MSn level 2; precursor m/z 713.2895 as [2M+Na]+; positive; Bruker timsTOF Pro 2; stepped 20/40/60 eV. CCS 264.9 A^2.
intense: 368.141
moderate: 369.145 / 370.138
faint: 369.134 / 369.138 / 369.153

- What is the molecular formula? C18H23N3O2S
- Molecular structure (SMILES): CN(C)C(CNC(=O)CCNC(=O)c1ccsc1)c1ccccc1
